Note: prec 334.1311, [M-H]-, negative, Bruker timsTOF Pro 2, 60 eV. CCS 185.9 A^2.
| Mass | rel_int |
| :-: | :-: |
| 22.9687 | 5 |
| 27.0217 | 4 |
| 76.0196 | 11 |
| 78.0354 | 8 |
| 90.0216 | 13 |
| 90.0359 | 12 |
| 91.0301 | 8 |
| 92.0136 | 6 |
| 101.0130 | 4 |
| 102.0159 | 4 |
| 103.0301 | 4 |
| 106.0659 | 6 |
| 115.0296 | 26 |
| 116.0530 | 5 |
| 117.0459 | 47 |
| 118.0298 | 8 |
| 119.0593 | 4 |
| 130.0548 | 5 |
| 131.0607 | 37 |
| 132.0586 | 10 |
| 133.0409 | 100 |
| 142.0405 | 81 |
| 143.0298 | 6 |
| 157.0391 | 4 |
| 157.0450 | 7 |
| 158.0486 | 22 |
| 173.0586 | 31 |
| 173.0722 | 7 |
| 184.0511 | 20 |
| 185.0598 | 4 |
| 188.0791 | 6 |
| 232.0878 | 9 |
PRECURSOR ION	C18H16N5O2-
FORMULA	C18H17N5O2
RDBE	13
SMILES	Cc1nc(C(=O)NC2CC(=O)N(C)C2c2cccnc2)ccc1C#N
